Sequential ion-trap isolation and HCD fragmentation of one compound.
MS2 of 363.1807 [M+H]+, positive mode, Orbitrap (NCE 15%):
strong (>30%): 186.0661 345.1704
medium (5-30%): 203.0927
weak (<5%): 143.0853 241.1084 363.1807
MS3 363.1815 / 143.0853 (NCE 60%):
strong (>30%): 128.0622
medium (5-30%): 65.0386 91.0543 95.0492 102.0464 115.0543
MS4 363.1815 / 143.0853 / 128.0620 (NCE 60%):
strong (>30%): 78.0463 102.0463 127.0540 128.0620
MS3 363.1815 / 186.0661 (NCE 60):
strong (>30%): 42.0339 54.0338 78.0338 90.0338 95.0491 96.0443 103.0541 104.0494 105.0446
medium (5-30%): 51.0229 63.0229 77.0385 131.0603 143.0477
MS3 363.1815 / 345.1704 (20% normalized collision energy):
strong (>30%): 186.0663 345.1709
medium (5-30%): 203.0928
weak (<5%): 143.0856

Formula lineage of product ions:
C21H23N4O2+, minus C10H12N4O2 gives C11H11+, minus CH3 gives C10H8+
C21H23N4O2+, minus C11H15NO gives C10H8N3O+
C21H23N4O2+, minus H2O gives C21H21N4O+
FORMULA: C21H22N4O2
SMILES: Cn1cc(C(=O)NCC2(C(O)c3ccccc3)CC2)c(-c2cccnc2)n1
